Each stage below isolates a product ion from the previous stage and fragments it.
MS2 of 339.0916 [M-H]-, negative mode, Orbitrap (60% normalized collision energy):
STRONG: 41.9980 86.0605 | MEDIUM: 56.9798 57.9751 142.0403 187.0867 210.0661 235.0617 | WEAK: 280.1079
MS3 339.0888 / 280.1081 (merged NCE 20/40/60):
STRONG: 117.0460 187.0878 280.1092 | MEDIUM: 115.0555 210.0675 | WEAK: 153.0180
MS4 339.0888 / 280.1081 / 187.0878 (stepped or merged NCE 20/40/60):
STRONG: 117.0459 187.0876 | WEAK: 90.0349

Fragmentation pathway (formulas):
C17H15N4O2S-, minus CHNS gives C16H14N3O2-
Q: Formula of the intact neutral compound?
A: C17H16N4O2S
Q: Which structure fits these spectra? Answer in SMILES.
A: CCCC(=O)NC(=S)Nc1cccc(-c2nc3ncccc3o2)c1
